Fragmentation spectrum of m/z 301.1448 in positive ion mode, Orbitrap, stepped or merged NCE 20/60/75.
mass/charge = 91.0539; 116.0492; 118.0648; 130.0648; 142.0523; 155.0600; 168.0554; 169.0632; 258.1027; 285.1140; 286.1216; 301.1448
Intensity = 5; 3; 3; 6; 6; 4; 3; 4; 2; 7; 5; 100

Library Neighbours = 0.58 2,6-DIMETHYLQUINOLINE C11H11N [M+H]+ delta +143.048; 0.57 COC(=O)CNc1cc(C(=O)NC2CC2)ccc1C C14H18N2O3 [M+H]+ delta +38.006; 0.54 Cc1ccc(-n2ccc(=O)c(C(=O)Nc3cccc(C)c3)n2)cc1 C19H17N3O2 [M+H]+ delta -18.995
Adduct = [M+H]+
Formula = C19H16N4
Smiles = Cc1ccc(-n2c(C)nc3ncnc(-c4ccccc4)c32)cc1
Name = 8-methyl-7-(4-methylphenyl)-6-phenyl-7H-purine
